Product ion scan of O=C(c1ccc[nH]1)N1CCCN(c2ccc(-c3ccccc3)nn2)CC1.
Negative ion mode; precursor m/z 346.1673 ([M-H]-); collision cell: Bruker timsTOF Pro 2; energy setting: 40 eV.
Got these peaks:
large (>30%): [170.072 [C10H8N3-],253.145 [C15H17N4-]]
medium (5-30%): [66.035 [C4H4N-],135.056 [C7H7N2O-],182.071 [C11H8N3-],196.089 [C12H10N3-]]
small (<5%): [169.076 [C11H9N2-],254.144]
CCS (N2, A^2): 188.8
